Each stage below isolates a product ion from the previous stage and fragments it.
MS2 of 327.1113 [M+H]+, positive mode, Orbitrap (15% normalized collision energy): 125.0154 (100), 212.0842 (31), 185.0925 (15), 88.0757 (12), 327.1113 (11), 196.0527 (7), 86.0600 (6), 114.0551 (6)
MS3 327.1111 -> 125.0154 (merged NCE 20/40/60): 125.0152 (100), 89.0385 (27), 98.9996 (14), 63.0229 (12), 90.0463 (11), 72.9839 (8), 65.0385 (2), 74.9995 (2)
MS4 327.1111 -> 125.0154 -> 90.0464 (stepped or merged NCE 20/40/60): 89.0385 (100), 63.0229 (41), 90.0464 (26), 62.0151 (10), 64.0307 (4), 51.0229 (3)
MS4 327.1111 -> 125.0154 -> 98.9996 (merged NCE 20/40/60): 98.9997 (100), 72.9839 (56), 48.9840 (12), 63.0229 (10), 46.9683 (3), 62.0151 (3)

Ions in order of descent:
C15H20ClN2O4+ -(C8H14N2O4)-> C7H6Cl+ -(Cl)-> C7H6+
C15H20ClN2O4+ -(C8H14N2O4)-> C7H6Cl+ -(C2H2)-> C5H4Cl+
Formula: C15H19ClN2O4
Smiles: O=C(O)CCN(Cc1ccc(Cl)cc1)C(=O)N1CCOCC1
